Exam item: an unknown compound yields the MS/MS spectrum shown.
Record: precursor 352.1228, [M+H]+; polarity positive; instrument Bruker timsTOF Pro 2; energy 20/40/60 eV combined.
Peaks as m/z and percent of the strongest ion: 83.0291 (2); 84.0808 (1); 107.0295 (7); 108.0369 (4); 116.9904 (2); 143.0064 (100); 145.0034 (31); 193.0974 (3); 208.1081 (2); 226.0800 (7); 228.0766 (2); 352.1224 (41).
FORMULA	C17H19ClFN3O2
SMILES	Cc1cc(C(=O)NC2CCCN(Cc3ccc(F)cc3Cl)C2)on1
